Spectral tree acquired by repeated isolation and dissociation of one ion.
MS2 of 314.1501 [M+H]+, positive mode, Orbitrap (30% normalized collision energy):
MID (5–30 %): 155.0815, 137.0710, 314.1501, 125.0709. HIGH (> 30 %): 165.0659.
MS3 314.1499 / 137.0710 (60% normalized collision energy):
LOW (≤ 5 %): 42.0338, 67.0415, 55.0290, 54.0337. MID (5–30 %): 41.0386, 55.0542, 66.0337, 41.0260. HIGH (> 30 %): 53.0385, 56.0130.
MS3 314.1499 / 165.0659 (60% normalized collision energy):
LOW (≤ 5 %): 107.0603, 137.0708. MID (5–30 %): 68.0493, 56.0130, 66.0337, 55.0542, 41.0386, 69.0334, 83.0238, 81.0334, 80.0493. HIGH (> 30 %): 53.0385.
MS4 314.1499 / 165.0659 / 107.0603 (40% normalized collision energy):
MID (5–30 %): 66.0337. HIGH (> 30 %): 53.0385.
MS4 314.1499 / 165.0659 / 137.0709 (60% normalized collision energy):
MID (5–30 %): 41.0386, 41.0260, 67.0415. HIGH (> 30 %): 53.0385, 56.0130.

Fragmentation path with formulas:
C17H20N3O3+, minus C10H11NO2 gives C7H9N2O+
C17H20N3O3+, minus C9H11NO gives C8H9N2O2+, minus C2H2O2 gives C6H7N2+
C17H20N3O3+, minus C9H11NO gives C8H9N2O2+, minus CO gives C7H9N2O+
formula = C17H19N3O3
smiles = Cc1ncn(CC(=O)NCC2COc3ccccc32)c(=O)c1C
